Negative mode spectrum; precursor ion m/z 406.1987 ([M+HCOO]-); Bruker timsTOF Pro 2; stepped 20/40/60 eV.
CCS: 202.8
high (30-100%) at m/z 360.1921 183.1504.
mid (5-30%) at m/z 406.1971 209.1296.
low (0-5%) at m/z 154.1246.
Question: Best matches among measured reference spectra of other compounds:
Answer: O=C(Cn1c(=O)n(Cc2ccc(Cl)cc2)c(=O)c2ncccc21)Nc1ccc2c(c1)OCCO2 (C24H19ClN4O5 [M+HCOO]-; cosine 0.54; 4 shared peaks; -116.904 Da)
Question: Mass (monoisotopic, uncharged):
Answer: 361.2002
Question: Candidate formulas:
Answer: C11H29ClFN7O3 (+0.1 ppm), C19H27N3O4 (+0.9 ppm), C17H29F2N3OS (+1.5 ppm), C17H26F3N3O2 (+7.7 ppm); 36 CHNOPSFCl formulas within 10 ppm
Question: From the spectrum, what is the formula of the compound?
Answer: C19H27N3O4
Question: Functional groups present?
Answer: amide, urea, benzene ring
Question: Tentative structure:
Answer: O=C(CC1CCCCC1)NCCNC(=O)NCc1ccc2c(c1)OCO2
